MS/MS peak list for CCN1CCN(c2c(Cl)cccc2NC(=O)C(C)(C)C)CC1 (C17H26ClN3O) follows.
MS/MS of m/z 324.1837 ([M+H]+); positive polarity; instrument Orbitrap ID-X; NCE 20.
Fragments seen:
SMALL PEAKS (0-5%): [238.1104 [C12H17ClN3+]]
MID-SIZE PEAKS (5-30%): [57.0697 [C4H9+]]
BIG PEAKS (30-100%): [324.1836 [C17H27ClN3O+]]
